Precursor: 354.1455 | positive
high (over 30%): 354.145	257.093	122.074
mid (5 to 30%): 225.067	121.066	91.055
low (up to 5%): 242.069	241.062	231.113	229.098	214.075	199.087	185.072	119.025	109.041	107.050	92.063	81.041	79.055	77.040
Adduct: [M+H]+
Neutral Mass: 353.1376
Candidate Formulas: C12H25ClN5O3P (-0.4 ppm), C19H19N3O4 (+1.9 ppm), C20H15N7 (-1.9 ppm); 64 CHNOPSFCl formulas within 10 ppm
Formula: C19H19N3O4
Fragments: 257.093 C14H13N2O3+, 225.067 C13H9N2O2+, 121.066 C8H9O+, 107.050 C7H7O+, 92.063 C7H8+, 91.055 C7H7+
Groups: methoxy, urea, benzene ring, pyridine, furan
Name: 3-[(furan-2-yl)methyl]-1-[6-(2-methoxy-4-methylphenoxy)pyridin-3-yl]urea
Smiles: COc1cc(C)ccc1Oc1ccc(NC(=O)NCc2ccco2)cn1
Instrument: Bruker timsTOF Pro 2
Collision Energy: 20/40/60 eV combined
Ccs: 191.8
